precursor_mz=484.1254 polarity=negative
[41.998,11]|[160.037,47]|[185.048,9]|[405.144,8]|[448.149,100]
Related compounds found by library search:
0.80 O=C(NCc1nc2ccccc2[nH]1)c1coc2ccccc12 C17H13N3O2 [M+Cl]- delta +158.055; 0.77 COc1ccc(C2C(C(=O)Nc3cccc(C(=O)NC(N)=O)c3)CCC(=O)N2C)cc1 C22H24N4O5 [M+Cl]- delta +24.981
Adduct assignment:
[M+Cl]-
Molecular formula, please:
C22H22F3N3O4
Key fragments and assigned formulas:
448.149 C22H21F3N3O4-, 405.144 C21H20F3N2O3-, 160.037 C7H5F3N-, 41.998 CNO-
Which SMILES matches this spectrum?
COCCOc1ccc(C2NC(=O)NC(C)=C2C(=O)Nc2ccccc2C(F)(F)F)cc1
Instrument:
Orbitrap ID-X
CE:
NCE 15/20/60 merged
